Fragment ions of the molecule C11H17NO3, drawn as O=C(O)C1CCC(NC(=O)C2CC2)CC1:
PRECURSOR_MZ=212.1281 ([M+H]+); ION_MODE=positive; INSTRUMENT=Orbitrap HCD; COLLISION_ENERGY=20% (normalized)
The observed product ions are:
41.0387(3) C3H5+
43.0543(2) C3H7+
44.0131(3) CH2NO+
69.0334(38) C4H5O+
81.0698(40) C6H9+
86.0600(100) C4H8NO+
98.0964(3) C6H12N+
109.0647(8) C7H9O+
126.0913(76) C7H12NO+
127.0753(12) C7H11O2+
144.1020(17) C7H14NO2+
166.1227(44) C10H16NO+
194.1176(20) C11H16NO2+
212.1282(93) C11H18NO3+
